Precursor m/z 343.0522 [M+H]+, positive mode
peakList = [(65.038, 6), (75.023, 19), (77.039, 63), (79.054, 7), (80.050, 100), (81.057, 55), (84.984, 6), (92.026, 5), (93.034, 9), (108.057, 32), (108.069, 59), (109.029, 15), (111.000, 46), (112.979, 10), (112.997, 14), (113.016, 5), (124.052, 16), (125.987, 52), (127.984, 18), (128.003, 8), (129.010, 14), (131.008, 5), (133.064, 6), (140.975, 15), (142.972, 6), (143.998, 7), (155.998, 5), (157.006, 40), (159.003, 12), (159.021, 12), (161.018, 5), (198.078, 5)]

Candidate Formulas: C17H14ClF3S (-2.2 ppm), C14H15ClN2O4S (+2.4 ppm), C17H11ClF4O (+4.3 ppm); 132 CHNOPSFCl formulas within 10 ppm
Formula: C14H15ClN2O4S
Fragments: 108.069 C6H8N2+; 80.050 C5H6N+; 77.039 C6H5+
Smiles: COc1cc(S(=O)(=O)Nc2cc(C)ccn2)c(OC)cc1Cl
Instrument: Bruker timsTOF Pro 2
Collision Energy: 60 eV
Ccs: 176.8
